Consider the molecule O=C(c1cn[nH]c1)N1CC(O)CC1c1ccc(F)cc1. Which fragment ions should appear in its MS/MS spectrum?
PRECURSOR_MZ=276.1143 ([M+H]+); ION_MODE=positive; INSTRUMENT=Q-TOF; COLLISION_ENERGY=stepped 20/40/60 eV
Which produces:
ProductMz	86.0603	95.0244	127.0547	146.0533	147.0604	154.0616	164.0875	180.0776	276.1147
I(rel)	5	100	8	8	16	6	32	4	20
CCS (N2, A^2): 160.6
